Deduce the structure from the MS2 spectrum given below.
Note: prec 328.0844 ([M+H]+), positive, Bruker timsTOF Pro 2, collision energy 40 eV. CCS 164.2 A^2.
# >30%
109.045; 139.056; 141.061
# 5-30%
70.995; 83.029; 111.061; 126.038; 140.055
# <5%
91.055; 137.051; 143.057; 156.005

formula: C15H18FNO2S2
groups: methoxy, benzene ring, thiazole, aryl fluoride
smiles: COc1ccc(F)cc1CS(=O)Cc1csc(C(C)C)n1
name: 4-{[(5-fluoro-2-methoxyphenyl)methanesulfinyl]methyl}-2-(propan-2-yl)-1,3-thiazole
